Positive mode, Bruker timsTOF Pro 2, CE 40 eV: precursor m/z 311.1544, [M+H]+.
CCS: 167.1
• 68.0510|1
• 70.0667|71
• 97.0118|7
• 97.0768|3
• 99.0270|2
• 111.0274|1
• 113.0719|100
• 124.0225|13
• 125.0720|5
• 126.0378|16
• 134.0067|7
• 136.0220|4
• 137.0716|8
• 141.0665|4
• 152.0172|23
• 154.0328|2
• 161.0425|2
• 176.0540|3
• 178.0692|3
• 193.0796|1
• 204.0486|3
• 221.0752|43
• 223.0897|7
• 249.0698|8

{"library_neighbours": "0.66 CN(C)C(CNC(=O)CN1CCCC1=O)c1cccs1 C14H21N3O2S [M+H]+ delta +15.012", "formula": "C14H22N4O2S", "precursor_ion": "C14H23N4O2S+", "smiles": "CN(C)C(CNC(=O)N1CCCC1C(N)=O)c1cccs1"}
